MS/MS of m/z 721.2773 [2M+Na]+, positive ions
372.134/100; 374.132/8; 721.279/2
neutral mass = 349.1436
formula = C15H22F3N3OS
instrument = Bruker timsTOF Pro 2
collision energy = 20/40/60 eV combined
ccs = 266.9
